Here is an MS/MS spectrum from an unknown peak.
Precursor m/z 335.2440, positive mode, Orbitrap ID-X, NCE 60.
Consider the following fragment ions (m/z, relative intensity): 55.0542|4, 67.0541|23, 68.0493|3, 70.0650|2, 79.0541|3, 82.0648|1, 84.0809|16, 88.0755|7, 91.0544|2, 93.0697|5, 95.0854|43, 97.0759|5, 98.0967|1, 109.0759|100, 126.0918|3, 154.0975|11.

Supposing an [M+H]+ ion, M works out to 335.2440 - 1.0073 = 334.2367 Da.
Considering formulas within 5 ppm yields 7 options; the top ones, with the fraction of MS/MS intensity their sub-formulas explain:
C18H30N4O2 -0.5 ppm, 100%
C11H30N10S -2.5 ppm, 90%
C15H31FN4O3 -3.9 ppm, 47%
C11H27FN10O +4.2 ppm, 99%
Tie-break: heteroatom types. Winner C18H30N4O2 (-0.5 ppm, RDBE 6); runner-up C11H27FN10O needs more element kinds.
Assign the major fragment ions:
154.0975 C7H12N3O+, loss of C11H19NO
109.0759 C6H9N2+, loss of C12H22N2O2
97.0759 C5H9N2+, loss of C13H22N2O2
95.0854 C7H11+, loss of C11H20N4O2
88.0755 C4H10NO+, loss of C14H21N3O
84.0809 C5H10N+, loss of C13H21N3O2
67.0541 C5H7+, loss of C13H24N4O2
Portions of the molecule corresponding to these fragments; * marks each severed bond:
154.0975 *NC(=O)Cn1nc(C)cc1C
109.0759 *Cn1nc(C)cc1C
97.0759 *n1nc(C)cc1C
95.0854 *CC1(*)CCCCC1
Correct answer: Cc1cc(C)n(CC(=O)NCC2(N3CCOCC3)CCCCC2)n1 with formula C18H30N4O2
